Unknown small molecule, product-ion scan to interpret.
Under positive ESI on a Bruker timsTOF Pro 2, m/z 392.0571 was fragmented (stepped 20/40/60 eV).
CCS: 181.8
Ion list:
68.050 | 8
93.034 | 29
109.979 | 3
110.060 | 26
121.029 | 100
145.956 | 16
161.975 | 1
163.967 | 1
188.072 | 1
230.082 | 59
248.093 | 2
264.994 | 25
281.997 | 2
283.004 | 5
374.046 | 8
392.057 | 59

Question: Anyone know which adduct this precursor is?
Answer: [M+H]+
Question: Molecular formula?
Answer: C18H15Cl2N3O3
Question: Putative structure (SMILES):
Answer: Cc1noc(C)c1COc1cccc(C(=O)Nc2cc(Cl)c(Cl)cn2)c1
